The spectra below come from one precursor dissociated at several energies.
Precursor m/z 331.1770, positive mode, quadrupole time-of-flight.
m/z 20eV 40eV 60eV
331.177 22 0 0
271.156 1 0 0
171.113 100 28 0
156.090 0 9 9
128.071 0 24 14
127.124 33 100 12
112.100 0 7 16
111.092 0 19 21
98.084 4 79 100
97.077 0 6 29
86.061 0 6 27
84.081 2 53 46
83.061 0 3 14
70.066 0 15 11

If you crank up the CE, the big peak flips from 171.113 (C8H15N2O2+) to 98.084 (C5H10N2+).
1. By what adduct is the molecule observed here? [M+H]+
2. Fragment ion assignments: 171.113 C8H15N2O2+; 128.071 C6H10NO2+; 127.124 C7H15N2+; 112.100 C6H12N2+; 111.092 C6H11N2+; 98.084 C5H10N2+; 97.077 C5H9N2+; 86.061 C4H8NO+
3. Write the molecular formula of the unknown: C17H22N4O3
4. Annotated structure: Cc1ccc(-c2noc(CN3CCN(CCC(=O)O)CC3)n2)cc1
